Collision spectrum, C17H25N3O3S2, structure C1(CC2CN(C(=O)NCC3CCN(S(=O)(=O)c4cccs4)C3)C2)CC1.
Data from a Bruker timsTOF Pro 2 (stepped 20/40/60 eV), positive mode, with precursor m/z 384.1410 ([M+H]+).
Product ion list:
strong (>30%): 95.0859 [C7H11+] 112.1125 [C7H14N+] 273.0368 [C10H13N2O3S2+] 384.1416 [C17H26N3O3S2+]
medium (5-30%): 67.0550 [C5H7+] 93.0702 [C7H9+] 146.9573 [C4H3O2S2+] 247.0576
weak (<5%): 77.0393 [C6H5+] 98.9903 228.0153 [C9H10NO2S2+] 230.0310 [C9H12NO2S2+]
CCS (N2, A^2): 186.5
